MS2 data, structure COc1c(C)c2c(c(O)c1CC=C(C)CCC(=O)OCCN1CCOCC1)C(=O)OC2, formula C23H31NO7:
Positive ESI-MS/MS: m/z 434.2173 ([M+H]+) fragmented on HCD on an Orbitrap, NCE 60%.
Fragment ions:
114.0912 100 C6H12NO+
70.0649 25 C4H8N+
195.0655 24 C10H11O4+
207.0656 12 C11H11O4+
177.0548 11 C10H9O3+
159.0441 9 C10H7O2+
84.0806 9 C5H10N+
132.1018 7 C6H14NO2+
42.0338 5 C2H4N+
81.0697 5 C6H9+
86.0962 3 C5H12N+
285.1129 2 C17H17O4+
